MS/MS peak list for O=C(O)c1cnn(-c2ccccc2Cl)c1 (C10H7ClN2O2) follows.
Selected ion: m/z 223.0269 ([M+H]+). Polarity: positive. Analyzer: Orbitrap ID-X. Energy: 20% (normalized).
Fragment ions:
n,m/z,I,label
1,223.027,100,C10H8ClN2O2+
2,205.016,5,C10H6ClN2O+
3,179.037,18,C9H8ClN2+
4,178.006,2,
5,163.020,3,
6,152.026,2,
7,141.022,3,
8,138.011,2,
